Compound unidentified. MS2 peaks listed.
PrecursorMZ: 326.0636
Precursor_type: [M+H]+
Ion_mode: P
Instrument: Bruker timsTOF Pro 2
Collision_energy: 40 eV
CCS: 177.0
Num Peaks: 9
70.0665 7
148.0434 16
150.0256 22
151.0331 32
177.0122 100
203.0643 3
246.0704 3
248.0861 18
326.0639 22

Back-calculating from [M+H]+, 326.0636 - 1.0073 yields a neutral mass of 325.0563 Da.
Filtering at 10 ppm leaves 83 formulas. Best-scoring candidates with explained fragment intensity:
C13H13ClFN5S -0.3 ppm, 100%
C8H10F3N7O2S -1.7 ppm, 100%
C13H15N3O3S2 +2.6 ppm, 100%
C10H11ClF3N5O2 +3.0 ppm, 100%
C9H11F3N5O3P +3.6 ppm, 100%
Tied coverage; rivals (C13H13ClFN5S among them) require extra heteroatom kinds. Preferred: C13H15N3O3S2, +2.6 ppm, RDBE 8.
So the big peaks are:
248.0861 C12H14N3OS+, loss of CH2O2S
203.0643 C11H11N2S+, loss of C2H5NO3S
177.0122 C8H5N2OS+, loss of C5H11NO2S
151.0331 C7H7N2S+, loss of C6H9NO3S
150.0256 C7H6N2S+, loss of C6H10NO3S
148.0434 C5H10NO2S+, loss of C8H6N2OS
70.0665 C4H8N+, loss of C9H8N2O3S2; pyrrolinium (proline/pyrrolidine immonium)
Everything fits CS(=O)(=O)N1CCCC1C(=O)Nc1ccc2ncsc2c1, a C13H15N3O3S2 molecule.
